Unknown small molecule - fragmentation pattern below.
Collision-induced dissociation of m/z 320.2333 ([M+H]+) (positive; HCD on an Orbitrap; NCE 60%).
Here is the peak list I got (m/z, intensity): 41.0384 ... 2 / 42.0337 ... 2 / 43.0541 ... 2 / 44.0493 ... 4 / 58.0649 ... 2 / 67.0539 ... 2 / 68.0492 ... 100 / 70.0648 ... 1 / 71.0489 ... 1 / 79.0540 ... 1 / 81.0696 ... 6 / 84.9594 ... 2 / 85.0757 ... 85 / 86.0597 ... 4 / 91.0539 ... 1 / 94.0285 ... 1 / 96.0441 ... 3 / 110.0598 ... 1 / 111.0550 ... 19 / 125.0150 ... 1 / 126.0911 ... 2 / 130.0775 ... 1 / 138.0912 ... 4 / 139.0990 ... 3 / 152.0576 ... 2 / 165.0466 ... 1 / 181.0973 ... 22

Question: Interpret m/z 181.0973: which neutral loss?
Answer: C9H17N
Question: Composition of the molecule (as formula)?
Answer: C18H29N3O2
Question: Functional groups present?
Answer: urea
Question: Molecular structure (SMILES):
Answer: CCCc1nc(C)c(CNC(=O)NC2CC2C2CCCCC2)o1
